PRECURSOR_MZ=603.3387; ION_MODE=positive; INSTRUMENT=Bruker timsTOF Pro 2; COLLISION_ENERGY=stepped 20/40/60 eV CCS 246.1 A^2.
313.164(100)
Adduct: [2M+Na]+
Neutral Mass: 290.1743
Formula: C15H22N4O2
